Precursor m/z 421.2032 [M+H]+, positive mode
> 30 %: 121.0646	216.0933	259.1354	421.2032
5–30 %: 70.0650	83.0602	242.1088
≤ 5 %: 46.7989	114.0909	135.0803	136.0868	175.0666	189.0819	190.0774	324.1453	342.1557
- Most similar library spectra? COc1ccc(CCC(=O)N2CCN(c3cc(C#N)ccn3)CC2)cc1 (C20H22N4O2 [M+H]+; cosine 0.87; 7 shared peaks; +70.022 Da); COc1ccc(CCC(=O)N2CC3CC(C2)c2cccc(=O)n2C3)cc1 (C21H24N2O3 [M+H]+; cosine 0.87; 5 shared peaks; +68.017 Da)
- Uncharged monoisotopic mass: 420.1962
- Proposed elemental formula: C24H25FN4O2
- Formula, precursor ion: C24H26FN4O2+
- Which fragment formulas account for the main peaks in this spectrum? 259.1354 C14H16FN4+, 242.1088 C14H13FN3+, 216.0933 C12H11FN3+, 175.0666 C10H8FN2+, 136.0868 C7H10N3+, 121.0646 C8H9O+, 83.0602 C4H7N2+, 70.0650 C4H8N+
- Mass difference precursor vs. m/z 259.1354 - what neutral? C10H10O2
- Proposed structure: COc1ccc(CCC(=O)N2CCN(c3ccc(-c4ccc(F)cc4)nn3)CC2)cc1
- Which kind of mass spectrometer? Orbitrap ID-X
- CE: merged NCE 20/30/45/60
